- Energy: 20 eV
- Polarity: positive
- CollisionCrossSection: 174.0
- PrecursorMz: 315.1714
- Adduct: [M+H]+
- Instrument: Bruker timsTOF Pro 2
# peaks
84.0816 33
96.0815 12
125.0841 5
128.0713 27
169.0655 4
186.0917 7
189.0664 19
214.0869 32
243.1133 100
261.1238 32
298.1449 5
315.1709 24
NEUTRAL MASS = 314.1630
CANDIDATE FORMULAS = C18H22N2O3 (+3.4 ppm), C10H26N4O5S (+5.5 ppm), C15H26N2O3S (-7.3 ppm); 36 CHNOPSFCl formulas within 10 ppm
FORMULA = C18H22N2O3
PRECURSOR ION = C18H23N2O3+
FRAGMENTS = 243.1133 C14H15N2O2+, 214.0869 C13H12NO2+, 84.0816 C5H10N+
DIAGNOSTIC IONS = 84.0816 = tetrahydropyridinium (piperidine type)
SMILES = N#Cc1ccccc1OCC(=O)N1CCCC(OCC2CC2)C1
